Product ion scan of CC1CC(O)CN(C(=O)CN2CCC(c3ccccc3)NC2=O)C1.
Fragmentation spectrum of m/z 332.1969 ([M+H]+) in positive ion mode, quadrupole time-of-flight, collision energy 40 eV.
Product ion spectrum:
**Large [>30%]** 85.040 [C3H5N2O+]; 91.055 [C7H7+]; 119.086 [C9H11+]; 146.097 [C10H12N+]; 189.103 [C11H13N2O+]
**Medium [5-30%]** 217.097 [C12H13N2O2+]
**Small [<5%]** 98.097 [C6H12N+]; 116.108 [C6H14NO+]; 117.071 [C9H9+]
CCS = 181.6
